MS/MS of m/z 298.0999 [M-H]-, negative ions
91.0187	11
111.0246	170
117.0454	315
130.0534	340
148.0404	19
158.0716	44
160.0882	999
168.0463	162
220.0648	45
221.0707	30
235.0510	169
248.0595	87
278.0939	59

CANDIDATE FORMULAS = C16H14FN3O2 (+0.6 ppm), C17H18NO2P (-1.1 ppm), C18H18ClNO (-1.7 ppm), C11H17F4N3S (-2.5 ppm), C14H13F4N3 (+8.7 ppm); 33 CHNOPSFCl formulas within 10 ppm
FORMULA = C16H14FN3O2
PRECURSOR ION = C16H13FN3O2-
FRAGMENTS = 160.0882 C9H10N3-, 130.0534 C8H6N2-, 117.0454 C7H5N2-
SMILES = CN(Cc1nc2ccccc2[nH]1)C(=O)c1ccc(O)cc1F
INSTRUMENT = Bruker timsTOF Pro 2
COLLISION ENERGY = 40 eV
CCS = 173.5
